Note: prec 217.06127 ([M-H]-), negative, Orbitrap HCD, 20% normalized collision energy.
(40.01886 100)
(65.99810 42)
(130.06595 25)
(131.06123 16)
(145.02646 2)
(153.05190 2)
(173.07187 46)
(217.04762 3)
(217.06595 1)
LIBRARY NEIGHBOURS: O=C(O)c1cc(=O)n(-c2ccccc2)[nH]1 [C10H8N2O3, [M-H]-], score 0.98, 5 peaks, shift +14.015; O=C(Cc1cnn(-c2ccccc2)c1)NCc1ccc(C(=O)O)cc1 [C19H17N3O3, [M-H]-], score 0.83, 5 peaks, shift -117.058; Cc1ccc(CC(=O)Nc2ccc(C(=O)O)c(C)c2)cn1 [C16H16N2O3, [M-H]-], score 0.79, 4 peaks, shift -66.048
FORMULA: C11H10N2O3
FRAGMENTS: 173.07187 C10H9N2O-, 131.06123 C8H7N2-, 65.99810 C3NO-
NEUTRAL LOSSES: CO2 (carbon dioxide) to 173.07187
SMILES: Cc1ccc(-n2[nH]c(C(=O)O)cc2=O)cc1
